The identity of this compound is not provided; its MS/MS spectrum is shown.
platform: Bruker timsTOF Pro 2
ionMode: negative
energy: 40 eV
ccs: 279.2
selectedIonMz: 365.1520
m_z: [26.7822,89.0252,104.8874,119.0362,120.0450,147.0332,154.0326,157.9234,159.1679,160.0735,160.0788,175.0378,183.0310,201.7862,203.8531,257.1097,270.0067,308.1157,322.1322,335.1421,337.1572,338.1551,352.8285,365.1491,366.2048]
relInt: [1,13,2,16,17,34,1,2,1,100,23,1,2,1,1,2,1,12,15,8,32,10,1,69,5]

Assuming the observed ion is [M-H]-, M is 365.1520 + 1.0073 = 366.1593 Da.
Within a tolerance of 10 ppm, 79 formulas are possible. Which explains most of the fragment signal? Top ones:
C18H23FN2O5 +0.5 ppm, 87%
C11H23FN8O3S -1.4 ppm, 87%
C21H22N2O4 +3.6 ppm, 90%
C11H20F2N8O4 +4.7 ppm, 87%
Rather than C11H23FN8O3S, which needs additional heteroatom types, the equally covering C21H22N2O4 is selected (+3.6 ppm, RDBE 12).
Candidate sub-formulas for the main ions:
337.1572 C20H21N2O3-, loss of carbon monoxide (CO)
322.1322 C19H18N2O3-, loss of C2H3O
160.0788 C10H10NO-, loss of C11H11NO3
147.0332 C8H5NO2-, loss of C13H16NO2
120.0450 C7H6NO-, loss of C14H15NO3
Each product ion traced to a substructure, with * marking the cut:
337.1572 *c1ccc2c(c1)CC(C)N(C(=O)c1ccc3c(c1)OCC(=O)N3)C2C
147.0332 *c1ccc2c(c1)OCC(=O)N2
Candidate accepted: COc1ccc2c(c1)CC(C)N(C(=O)c1ccc3c(c1)OCC(=O)N3)C2C, C21H22N2O4.
